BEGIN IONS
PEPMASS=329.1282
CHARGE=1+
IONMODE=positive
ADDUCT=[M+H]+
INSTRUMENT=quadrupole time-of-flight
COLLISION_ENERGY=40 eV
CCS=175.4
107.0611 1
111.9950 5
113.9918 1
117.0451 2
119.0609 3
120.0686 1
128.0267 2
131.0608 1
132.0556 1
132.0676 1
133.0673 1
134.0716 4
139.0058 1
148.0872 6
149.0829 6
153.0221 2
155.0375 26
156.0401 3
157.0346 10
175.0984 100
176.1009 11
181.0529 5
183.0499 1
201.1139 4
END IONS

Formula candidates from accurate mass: C12H18FN6O2P (-1.1 ppm), C13H20N4O4S (+1.2 ppm), C16H17ClN6 (+1.8 ppm), C16H16F4N2O (+3.2 ppm), C15H18F2N2O4 (-7.7 ppm); 59 CHNOPSFCl formulas within 10 ppm
Which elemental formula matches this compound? C16H17ClN6
Determine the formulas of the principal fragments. 175.0984 C9H11N4+, 155.0375 C7H8ClN2+, 149.0829 C7H9N4+, 148.0872 C8H10N3+, 111.9950 C5H3ClN+
SMILES: Cc1nnc(N2CCN(c3ccc(Cl)cn3)CC2)c(C#N)c1C
